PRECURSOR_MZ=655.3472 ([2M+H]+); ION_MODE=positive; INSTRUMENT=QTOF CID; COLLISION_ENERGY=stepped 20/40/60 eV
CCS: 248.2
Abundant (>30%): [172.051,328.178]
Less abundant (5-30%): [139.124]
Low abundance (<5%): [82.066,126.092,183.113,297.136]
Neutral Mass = 327.1695
Formula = C17H21N5O2
Fragments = 328.178 C17H22N5O2+; 172.051 C9H6N3O+; 139.124 C8H15N2+
Smiles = c1cncc(-n2cc(C(=O)N3CCC(CC(=O)NC)CC3)cn2)c1
